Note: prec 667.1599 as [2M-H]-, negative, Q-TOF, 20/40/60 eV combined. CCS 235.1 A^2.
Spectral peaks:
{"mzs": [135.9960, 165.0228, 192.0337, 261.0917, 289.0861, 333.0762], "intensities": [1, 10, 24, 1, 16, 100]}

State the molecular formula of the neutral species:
C15H15ClN4O3
Propose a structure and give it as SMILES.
Cc1nn(-c2cccc(Cl)c2)nc1C(=O)N1CCCC1C(=O)O
